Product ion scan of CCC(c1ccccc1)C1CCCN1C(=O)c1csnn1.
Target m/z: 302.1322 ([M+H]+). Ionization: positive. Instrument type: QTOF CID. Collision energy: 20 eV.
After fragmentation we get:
173.133 100
142.008 88
117.071 82
131.086 80
302.133 52
91.055 49
119.086 25
130.008 22
105.071 20
274.127 15
188.144 14
260.086 12
171.118 11
145.101 10
216.139 10
169.102 7
CCS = 164.0
